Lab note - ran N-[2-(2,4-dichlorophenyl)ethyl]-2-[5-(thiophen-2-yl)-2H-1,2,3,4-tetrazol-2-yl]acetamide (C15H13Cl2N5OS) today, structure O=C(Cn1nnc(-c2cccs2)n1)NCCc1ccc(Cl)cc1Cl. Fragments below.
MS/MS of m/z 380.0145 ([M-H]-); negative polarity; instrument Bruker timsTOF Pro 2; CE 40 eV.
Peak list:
74.0047 / 9%, 80.9808 / 5%, 82.9966 / 50%, 94.9960 / 16%, 107.9920 / 100%, 110.0068 / 3%, 123.0018 / 21%, 151.0086 / 31%
CCS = 185.1
